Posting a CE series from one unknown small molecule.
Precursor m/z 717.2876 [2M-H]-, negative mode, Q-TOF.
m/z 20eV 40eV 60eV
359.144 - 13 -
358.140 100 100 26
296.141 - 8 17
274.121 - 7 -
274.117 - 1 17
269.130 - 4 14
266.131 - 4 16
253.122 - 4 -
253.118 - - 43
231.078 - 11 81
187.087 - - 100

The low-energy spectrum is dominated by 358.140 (C18H20N3O5-), the high-energy spectrum by 187.087 (C11H11N2O-).
fragments: 358.140 C18H20N3O5-; 296.141 C17H18N3O2-; 269.130 C16H17N2O2-; 266.131 C16H16N3O-; 187.087 C11H11N2O-
formula: C18H21N3O5
smiles: CC(C)c1noc(-c2ccccc2C(=O)N2CCOC(CC(=O)O)C2)n1
